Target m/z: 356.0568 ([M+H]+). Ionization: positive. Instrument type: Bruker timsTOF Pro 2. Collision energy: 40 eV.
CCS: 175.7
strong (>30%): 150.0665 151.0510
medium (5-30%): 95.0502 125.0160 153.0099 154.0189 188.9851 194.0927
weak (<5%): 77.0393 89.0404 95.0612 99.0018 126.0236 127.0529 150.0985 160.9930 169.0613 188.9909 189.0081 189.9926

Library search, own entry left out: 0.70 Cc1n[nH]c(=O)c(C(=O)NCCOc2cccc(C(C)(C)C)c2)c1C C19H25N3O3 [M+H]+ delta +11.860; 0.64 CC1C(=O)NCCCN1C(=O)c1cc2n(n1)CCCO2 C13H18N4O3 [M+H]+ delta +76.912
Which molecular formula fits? C15H15Cl2N3O3
Q: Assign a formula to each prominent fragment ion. 194.0927 C9H12N3O2+; 151.0510 C7H7N2O2+; 150.0665 C7H8N3O+
Informative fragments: 125.0160 = chlorobenzyl; 77.0393 = phenyl
Rings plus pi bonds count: 9
Top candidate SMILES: c1cc(Cl)c(Cl)c(OCCNC(=O)c2c(C)c(C)n[nH]c2=O)c1
Common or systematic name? N-[2-(2,3-dichlorophenoxy)ethyl]-5,6-dimethyl-3-oxo-2,3-dihydropyridazine-4-carboxamide
